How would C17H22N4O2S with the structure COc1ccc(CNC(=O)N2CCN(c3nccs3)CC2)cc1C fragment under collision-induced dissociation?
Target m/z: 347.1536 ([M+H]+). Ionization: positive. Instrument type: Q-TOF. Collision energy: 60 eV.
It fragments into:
135.081 100
127.033 12
120.057 16
119.049 9
105.070 7
103.055 3
100.022 4
91.055 45
79.054 7
77.039 4
